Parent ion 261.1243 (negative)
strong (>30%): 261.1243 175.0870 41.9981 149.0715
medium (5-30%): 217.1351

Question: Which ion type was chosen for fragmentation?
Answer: [M-H]-
Question: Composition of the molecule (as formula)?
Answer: C14H18N2O3
Question: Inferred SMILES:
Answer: Cc1cc(C)nc(C(=O)NC2CC(CC(=O)O)C2)c1
Question: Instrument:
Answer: Orbitrap ID-X
Question: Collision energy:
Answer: stepped or merged NCE 20/30/60
